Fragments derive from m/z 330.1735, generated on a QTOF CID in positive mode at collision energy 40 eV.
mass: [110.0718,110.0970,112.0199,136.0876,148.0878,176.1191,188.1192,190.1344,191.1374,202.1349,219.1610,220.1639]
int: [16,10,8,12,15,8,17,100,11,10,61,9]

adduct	[M+H]+
formula	C17H20FN5O
fragments	190.1344 C11H16N3+; 112.0199 C5H3FNO+; 110.0970 C7H12N+; 110.0718 C5H8N3+
groups	amide, pyrrolidine, aryl fluoride
smiles	O=C(c1cc(F)c[nH]1)N1CC(c2nc(C3CC3)n[nH]2)C(C2CC2)C1
